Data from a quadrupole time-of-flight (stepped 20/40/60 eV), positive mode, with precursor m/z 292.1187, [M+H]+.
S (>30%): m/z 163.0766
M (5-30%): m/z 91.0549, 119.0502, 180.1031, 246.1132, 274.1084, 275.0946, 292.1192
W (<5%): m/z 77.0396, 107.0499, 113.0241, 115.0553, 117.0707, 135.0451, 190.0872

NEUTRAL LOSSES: H2O (water) to 274.1084; CH2O2 (formic acid (or H2O + CO)) to 246.1132
FORMULA: C15H17NO5
SMILES: O=C(O)C1CC1C(=O)NCCc1ccc2c(c1)OCCO2
NAME: 2-{[2-(2,3-dihydro-1,4-benzodioxin-6-yl)ethyl]carbamoyl}cyclopropane-1-carboxylic acid
